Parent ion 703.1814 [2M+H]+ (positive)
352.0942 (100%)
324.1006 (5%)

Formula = C13H16F3N3O3S
Instrument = Bruker timsTOF Pro 2
Collision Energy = 20 eV
Ccs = 231.8
